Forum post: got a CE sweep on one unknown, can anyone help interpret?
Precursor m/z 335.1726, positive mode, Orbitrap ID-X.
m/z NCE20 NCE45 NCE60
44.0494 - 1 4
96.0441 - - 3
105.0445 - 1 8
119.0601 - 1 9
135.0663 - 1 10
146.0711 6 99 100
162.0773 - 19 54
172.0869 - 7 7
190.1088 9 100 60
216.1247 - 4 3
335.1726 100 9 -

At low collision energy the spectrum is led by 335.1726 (C17H19N8+); at high energy, 146.0711 (C8H8N3+) takes over.
- What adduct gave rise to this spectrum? [M+H]+
- What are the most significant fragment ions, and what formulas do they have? 190.1088 C9H12N5+; 162.0773 C7H8N5+; 146.0711 C8H8N3+
- Suggest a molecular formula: C17H18N8
- Propose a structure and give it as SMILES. CCn1cnc2c(N3CCN(c4ncccc4C#N)CC3)ncnc21
